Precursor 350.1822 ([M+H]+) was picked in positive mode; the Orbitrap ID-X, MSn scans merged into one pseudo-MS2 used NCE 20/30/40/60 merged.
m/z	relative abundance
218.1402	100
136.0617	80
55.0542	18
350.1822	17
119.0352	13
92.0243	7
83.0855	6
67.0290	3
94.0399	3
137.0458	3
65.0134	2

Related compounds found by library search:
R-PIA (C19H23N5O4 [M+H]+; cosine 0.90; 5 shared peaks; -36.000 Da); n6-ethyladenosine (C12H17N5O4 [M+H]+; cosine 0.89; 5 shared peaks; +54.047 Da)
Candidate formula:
C16H23N5O4
Deduce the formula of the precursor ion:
C16H24N5O4+
Assigned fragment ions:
218.1402 C11H16N5+; 136.0617 C5H6N5+; 55.0542 C4H7+
What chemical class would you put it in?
Nucleosides, nucleotides, and analogues / Purine nucleosides
Identify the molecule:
N6-Cyclohexyladenosine
Output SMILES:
OCC1OC(n2cnc3c(NC4CCCCC4)ncnc32)C(O)C1O
